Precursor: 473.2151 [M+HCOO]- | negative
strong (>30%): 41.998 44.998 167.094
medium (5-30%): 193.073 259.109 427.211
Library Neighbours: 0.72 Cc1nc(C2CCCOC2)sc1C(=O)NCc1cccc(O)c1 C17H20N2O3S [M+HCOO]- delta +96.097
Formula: C21H28N6O4
Groups: amide; urea; benzene ring; pyrazole
Smiles: CNC(=O)Cn1nc(NC(=O)NC(C)c2ccc(OCC(=O)NC3CC3)cc2)cc1C
Instrument: Orbitrap ID-X
Collision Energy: 20% (normalized)
